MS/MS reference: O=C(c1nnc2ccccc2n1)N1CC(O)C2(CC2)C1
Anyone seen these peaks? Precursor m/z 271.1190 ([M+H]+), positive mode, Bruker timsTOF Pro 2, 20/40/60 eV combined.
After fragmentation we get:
x:74.0153, y:0.07
x:75.0230, y:0.24
x:76.0184, y:0.09
x:77.0387, y:0.11
x:79.0544, y:0.06
x:92.0497, y:0.04
x:93.0567, y:0.03
x:94.0653, y:0.33
x:97.0649, y:0.05
x:102.0341, y:1.00
x:120.0447, y:0.05
x:122.0603, y:0.11
x:130.0403, y:0.43
x:132.0555, y:0.12
x:158.0359, y:0.22
x:175.0619, y:0.16
x:187.0621, y:0.11
x:225.1137, y:0.15
x:253.1090, y:0.71
x:271.1194, y:0.25
Collision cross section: 159.4
